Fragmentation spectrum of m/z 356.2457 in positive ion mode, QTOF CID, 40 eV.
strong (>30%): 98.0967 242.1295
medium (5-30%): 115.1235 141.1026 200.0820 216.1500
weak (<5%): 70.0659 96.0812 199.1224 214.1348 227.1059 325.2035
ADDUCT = [M+H]+
FORMULA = C20H29N5O
SMILES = Cc1ccccc1-n1ncc(NC(=O)NC2CCN(C)CC2)c1C(C)C
NAME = 3-[1-(2-methylphenyl)-5-(propan-2-yl)-1H-pyrazol-4-yl]-1-(1-methylpiperidin-4-yl)urea
